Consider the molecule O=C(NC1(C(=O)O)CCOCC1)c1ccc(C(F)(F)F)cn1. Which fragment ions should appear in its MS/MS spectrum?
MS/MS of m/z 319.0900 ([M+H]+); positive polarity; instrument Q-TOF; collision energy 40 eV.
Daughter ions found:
INTENSE (>30%)	146.0218 [C6H3F3N+],174.0168 [C7H3F3NO+]
MODERATE (5-30%)	82.0660 [C5H8N+],83.0500 [C5H7O+],99.0452 [C5H7O2+],164.0327,173.0327 [C7H4F3N2+],227.0797 [C11H10F3N2+],237.0645 [C12H8F3N2+],243.0746 [C11H10F3N2O+],255.0747 [C12H10F3N2O+]
FAINT (<5%)	80.0503,108.0447 [C6H6NO+],148.0374 [C6H5F3N+],191.0432 [C7H6F3N2O+],215.0796 [C10H10F3N2+]
CCS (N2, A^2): 165.7
